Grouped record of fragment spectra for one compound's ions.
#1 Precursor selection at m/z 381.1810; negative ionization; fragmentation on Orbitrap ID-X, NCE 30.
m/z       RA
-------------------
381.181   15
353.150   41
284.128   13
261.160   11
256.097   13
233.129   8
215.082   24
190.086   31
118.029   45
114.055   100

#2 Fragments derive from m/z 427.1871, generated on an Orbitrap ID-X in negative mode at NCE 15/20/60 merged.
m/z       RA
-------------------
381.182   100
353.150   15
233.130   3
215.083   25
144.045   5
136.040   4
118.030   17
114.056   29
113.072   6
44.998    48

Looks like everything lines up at 382.1883 from 381.1810 as [M-H]-, 382.1889 from 427.1871 as [M+HCOO]- neutral.
{"formula": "C22H26N2O4", "fragments": "from the [M+HCOO]- precursor, 381.182 C22H25N2O4-, 353.150 C20H21N2O4-, 215.083 C12H11N2O2-, 118.030 C7H4NO-, 113.072 C5H9N2O-", "smiles": "CCOc1ccccc1C(=O)N1CCCC1C(=O)NCCc1ccc(O)cc1"}
